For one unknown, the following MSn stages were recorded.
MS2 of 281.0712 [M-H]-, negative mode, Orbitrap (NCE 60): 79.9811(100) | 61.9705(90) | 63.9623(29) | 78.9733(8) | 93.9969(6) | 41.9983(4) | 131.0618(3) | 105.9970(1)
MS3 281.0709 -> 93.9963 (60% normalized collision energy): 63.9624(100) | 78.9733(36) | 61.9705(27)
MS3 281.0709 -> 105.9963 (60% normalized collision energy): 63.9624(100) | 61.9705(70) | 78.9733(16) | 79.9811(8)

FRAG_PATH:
C11H13N4O3S- -(C10H9N3O)-> CH4NO2S-
C11H13N4O3S- -(C9H9N3O)-> C2H4NO2S-
Formula: C11H14N4O3S
Smiles: c1ncn2c(C)c(C(=O)NCCS(N)(=O)=O)ccc12
